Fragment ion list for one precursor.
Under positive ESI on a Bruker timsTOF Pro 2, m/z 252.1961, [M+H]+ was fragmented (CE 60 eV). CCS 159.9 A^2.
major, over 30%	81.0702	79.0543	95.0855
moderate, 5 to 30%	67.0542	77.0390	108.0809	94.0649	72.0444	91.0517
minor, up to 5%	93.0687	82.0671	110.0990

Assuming [M+H]+, subtracting the adduct gives 252.1961 - 1.0073 = 251.1888 Da for the neutral.
Of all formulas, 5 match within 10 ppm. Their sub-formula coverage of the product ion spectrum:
C15H25NO2 +1.2 ppm, 94%
C8H25N7S -1.6 ppm, 3%
C10H26ClN5 +4.6 ppm, 0%
C8H22FN7O +7.3 ppm, 3%
The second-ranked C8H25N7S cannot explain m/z 82.0671, whereas C15H25NO2 assigns it as C5H8N+.
The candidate C15H25NO2 wins on explained fragment intensity; error +1.2 ppm, RDBE 4.
Fragments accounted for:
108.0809 C7H10N+, loss of C8H16O2
95.0855 C7H11+, loss of C8H15NO2
94.0649 C6H8N+, loss of C9H18O2
81.0702 C6H9+, loss of C9H17NO2
79.0543 C6H7+, loss of C9H19NO2
77.0390 C6H5+, loss of C9H21NO2
67.0542 C5H7+, loss of C10H19NO2
Conclusion: 1-{8-azaspiro[4.5]decan-8-yl}-2-cyclopropyl-2-hydroxypropan-1-one, C15H25NO2, CC(O)(C(=O)N1CCC2(CCCC2)CC1)C1CC1.
